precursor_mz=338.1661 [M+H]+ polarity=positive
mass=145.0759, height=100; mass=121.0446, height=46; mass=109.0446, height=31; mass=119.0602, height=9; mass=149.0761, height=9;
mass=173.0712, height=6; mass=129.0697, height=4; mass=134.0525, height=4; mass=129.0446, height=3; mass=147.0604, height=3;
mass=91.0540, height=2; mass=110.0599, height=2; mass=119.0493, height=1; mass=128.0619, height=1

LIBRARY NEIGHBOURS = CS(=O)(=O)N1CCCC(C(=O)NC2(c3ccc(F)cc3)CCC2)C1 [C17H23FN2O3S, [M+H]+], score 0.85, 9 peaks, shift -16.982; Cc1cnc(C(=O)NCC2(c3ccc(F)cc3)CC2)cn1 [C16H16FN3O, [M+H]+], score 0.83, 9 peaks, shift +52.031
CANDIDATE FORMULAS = C20H20FN3O (-0.6 ppm), C12H22ClF2N7 (-1.5 ppm), C16H29Cl2NO2 (+3.8 ppm); 20 CHNOPSFCl formulas within 5 ppm
FORMULA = C20H20FN3O
FRAGMENTS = 173.0712 C10H9N2O+, 149.0761 C10H10F+, 145.0759 C9H9N2+, 134.0525 C9H7F+, 129.0697 C10H9+, 121.0446 C8H6F+, 119.0602 C7H7N2+, 109.0446 C7H6F+
DIAGNOSTIC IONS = 109.0446 = fluorobenzyl
GROUPS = amide; benzene ring; pyridine; imidazole; aryl fluoride
SMILES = Cc1cccn2c(CC(=O)NCC3(c4ccc(F)cc4)CC3)cnc12
INSTRUMENT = Orbitrap ID-X
COLLISION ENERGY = NCE 60
